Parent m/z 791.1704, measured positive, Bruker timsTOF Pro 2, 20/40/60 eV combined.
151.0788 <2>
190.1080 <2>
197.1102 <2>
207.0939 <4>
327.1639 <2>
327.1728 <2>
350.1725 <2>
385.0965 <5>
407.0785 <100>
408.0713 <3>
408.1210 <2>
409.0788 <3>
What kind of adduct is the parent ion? [2M+Na]+. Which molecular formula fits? C18H16N4O4S. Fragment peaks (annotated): 407.0785 C18H16N4NaO4S+. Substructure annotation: methoxy; nitrile; sulfonamide; benzene ring. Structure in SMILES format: n1nc(-c2cccc(C#N)c2)oc1NS(=O)(=O)c1cc(C)c(OC)cc1C. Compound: N-[5-(3-cyanophenyl)-1,3,4-oxadiazol-2-yl]-4-methoxy-2,5-dimethylbenzene-1-sulfonamide.
